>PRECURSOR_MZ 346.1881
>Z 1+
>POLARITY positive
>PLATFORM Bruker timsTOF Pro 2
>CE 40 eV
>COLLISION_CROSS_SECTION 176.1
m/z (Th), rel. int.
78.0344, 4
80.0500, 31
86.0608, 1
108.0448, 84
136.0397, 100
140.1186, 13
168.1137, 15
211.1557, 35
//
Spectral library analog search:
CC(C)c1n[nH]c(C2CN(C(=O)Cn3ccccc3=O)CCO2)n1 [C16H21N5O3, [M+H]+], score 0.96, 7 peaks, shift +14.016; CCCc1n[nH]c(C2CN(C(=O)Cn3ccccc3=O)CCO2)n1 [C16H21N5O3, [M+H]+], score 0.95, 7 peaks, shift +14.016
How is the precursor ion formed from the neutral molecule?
[M+H]+
Formulas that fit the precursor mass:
C17H23N5O3 (+2.1 ppm), C14H30ClF2N3S (-2.5 ppm), C14H27ClF3N3O (+3.9 ppm), C17H23F4N3 (-5.8 ppm), C12H23F4N5O2 (+5.9 ppm); 37 CHNOPSFCl formulas within 10 ppm
What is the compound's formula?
C17H23N5O3
Assign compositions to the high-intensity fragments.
211.1557 C10H19N4O+; 168.1137 C8H14N3O+; 136.0397 C7H6NO2+; 108.0448 C6H6NO+; 80.0500 C5H6N+
Number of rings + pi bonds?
9
What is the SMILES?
CC(C)(C)c1n[nH]c(C2CN(C(=O)Cn3ccccc3=O)CCO2)n1
